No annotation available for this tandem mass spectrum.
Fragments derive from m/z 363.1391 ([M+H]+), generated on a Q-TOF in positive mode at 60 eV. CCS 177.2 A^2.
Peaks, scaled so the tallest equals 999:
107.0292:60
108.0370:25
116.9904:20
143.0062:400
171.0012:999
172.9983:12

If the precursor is [M+H]+, then M = 363.1391 - 1.0073 = 362.1318 Da.
Against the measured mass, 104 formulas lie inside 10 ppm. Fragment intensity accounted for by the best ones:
C15H21ClF2N4O2 -0.8 ppm, 100%
C13H17F3N6O3 +1.1 ppm, 99%
C18H20ClFN4O +2.4 ppm, 99%
No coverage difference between C18H20ClFN4O and C15H21ClF2N4O2 was observed; formula = C18H20ClFN4O (+2.4 ppm, RDBE 10).
Given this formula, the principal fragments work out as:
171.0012 C8H5ClFO+, loss of C10H16N4
143.0062 C7H5ClF+, loss of C11H16N4O
107.0292 C7H4F+, loss of C11H17ClN4O
Q: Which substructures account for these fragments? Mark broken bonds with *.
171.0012 *C(=O)c1ccc(C)c(Cl)c1F
143.0062 *c1ccc(C)c(Cl)c1F
107.0292 *c1ccc(C)c(*)c1F
The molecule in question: 1-(3-chloro-2-fluoro-4-methylbenzoyl)-4-{1H,4H,5H,6H-pyrrolo[3,4-c]pyrazol-1-yl}piperidine (C18H20ClFN4O), SMILES Cc1ccc(C(=O)N2CCC(n3ncc4c3CNC4)CC2)c(F)c1Cl.
